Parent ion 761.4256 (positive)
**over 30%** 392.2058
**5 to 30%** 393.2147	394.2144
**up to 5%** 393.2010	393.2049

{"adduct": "[2M+Na]+", "formula": "C20H27N5O2", "fragments": "392.2058 C20H27N5NaO2+", "instrument": "Bruker timsTOF Pro 2", "collision_energy": "20 eV", "ccs": "261.1"}
